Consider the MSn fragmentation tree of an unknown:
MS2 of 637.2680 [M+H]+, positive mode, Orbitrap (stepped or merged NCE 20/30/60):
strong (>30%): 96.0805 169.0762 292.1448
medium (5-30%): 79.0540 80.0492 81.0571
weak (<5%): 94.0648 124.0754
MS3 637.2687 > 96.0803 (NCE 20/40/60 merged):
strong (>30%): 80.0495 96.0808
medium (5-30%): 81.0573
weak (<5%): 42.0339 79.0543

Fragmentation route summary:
C32H36F3N8OS+ -(C26H26F3N7OS)-> C6H10N+
Based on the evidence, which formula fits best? C32H35F3N8OS. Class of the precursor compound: Indoles and derivatives / N-alkylindoles. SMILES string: C1C2(Cn3c(C#N)cc4c(C)c(CN5CCC(Nc6nc(NC)nc7sc(CC(F)(F)F)cc67)CC5)ccc43)CC1(NC=O)C2.
